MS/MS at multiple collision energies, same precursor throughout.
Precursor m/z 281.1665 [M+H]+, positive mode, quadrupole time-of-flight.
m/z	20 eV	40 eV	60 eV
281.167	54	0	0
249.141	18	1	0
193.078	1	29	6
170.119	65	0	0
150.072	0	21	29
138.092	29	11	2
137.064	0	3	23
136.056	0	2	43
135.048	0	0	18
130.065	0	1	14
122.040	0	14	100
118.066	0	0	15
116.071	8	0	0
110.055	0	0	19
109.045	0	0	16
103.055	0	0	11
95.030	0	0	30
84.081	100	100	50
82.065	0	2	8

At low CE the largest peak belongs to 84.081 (C5H10N+); by high CE, 122.040 (C7H5FN+) is largest.
Fragment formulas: 249.141 C14H18FN2O+; 193.078 C10H10FN2O+; 170.119 C9H16NO2+; 150.072 C9H9FN+; 137.064 C8H8FN+; 136.056 C8H7FN+; 135.048 C8H6FN+; 130.065 C9H8N+. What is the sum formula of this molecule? C15H21FN2O2. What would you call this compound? 1-{4-[(2-fluorophenyl)amino]piperidin-1-yl}-3-methoxypropan-1-one. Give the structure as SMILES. C(COC)C(=O)N1CCC(Nc2ccccc2F)CC1.
